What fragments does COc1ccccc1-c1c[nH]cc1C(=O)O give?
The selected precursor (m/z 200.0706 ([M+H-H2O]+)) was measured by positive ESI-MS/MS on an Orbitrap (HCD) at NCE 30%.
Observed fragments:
200.0707 = 20 = C12H10NO2+ / 185.0472 = 100 = C11H7NO2+ / 172.0758 = 11 = C11H10NO+ / 155.0490 = 3 = C11H7O+ / 145.0648 = 5 / 144.0807 = 7 = C10H10N+ / 54.0337 = 3
